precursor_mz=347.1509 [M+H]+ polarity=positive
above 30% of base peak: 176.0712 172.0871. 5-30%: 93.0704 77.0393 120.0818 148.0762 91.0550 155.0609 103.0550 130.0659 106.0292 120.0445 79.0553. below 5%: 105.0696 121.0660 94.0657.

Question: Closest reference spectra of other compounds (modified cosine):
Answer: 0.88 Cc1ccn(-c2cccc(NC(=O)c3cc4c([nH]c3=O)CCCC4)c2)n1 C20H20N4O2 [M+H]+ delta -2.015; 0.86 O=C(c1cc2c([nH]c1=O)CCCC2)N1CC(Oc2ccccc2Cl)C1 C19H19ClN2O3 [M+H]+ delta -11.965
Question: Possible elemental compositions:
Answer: C20H18N4O2 (+1.9 ppm), C15H18F4N4O (+5.6 ppm), C15H16F2N8 (-8.6 ppm); 72 CHNOPSFCl formulas within 10 ppm
Question: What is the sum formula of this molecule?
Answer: C20H18N4O2
Question: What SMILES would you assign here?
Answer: c1cccc(-c2ccc(NC(=O)c3cc4c([nH]c3=O)CCCC4)nn2)c1
Question: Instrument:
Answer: Bruker timsTOF Pro 2
Question: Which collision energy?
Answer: 60 eV
Question: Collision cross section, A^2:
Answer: 186.8
